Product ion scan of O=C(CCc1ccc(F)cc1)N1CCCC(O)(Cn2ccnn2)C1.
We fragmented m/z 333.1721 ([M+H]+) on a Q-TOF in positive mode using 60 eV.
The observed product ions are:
major, over 30%: m/z 96.0813 [C6H10N+], 109.0455 [C7H6F+]
moderate, 5 to 30%: m/z 77.0389 [C6H5+], 80.0506, 81.0576, 83.0295, 85.0650 [C5H9O+], 103.0548 [C8H7+], 114.0918 [C6H12NO+], 123.0609 [C8H8F+]
minor, up to 5%: m/z 79.0544 [C6H7+], 82.0654 [C5H8N+], 84.0813 [C5H10N+], 94.0658
